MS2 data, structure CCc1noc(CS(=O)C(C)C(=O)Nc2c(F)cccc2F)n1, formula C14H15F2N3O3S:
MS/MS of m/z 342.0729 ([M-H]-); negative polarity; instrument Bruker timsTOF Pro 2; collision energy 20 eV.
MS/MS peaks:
110.0489 [31] (C5H6N2O-)
111.0564 [12] (C5H7N2O-)
114.0027 [20]
128.0324 [77] (C6H4F2N-)
157.0082 [94] (C5H5N2O2S-)
163.0434 [20]
169.0447 [59]
231.0171 [100] (C9H7F2NO2S-)
Ion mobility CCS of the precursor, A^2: 178.6
